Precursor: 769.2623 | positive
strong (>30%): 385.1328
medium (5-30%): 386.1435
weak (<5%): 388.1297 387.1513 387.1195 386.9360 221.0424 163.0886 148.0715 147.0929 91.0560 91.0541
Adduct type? [2M+H]+. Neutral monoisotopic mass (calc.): 384.1256. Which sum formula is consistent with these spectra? C19H20N4O3S. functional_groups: sulfonamide; benzene ring; pyridine; pyrazole. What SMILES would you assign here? O=S(=O)(NC1CCOC1c1cccnc1)c1cnn(Cc2ccccc2)c1. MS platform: Bruker timsTOF Pro 2. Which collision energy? 20/40/60 eV combined. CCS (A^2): 275.3.
